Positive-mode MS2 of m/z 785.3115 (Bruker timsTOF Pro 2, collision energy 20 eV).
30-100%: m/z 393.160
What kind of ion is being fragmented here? [2M+H]+. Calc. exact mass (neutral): 392.1518. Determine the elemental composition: C18H24N4O4S.
